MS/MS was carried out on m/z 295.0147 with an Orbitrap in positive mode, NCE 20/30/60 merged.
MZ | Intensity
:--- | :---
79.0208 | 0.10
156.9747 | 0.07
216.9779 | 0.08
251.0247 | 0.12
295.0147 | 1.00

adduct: [M+Na]+
candidate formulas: C13H8N2O3S (-0.3 ppm), C12H10ClFO4 (+1.2 ppm), C13H6ClFN4 (-3.8 ppm), C8H8F4N2O2S (+4.5 ppm); 24 CHNOPSFCl formulas within 5 ppm
formula: C13H8N2O3S
smiles: c1(=O)c(C(=O)O)cnc2scc(-c3ccccc3)n12
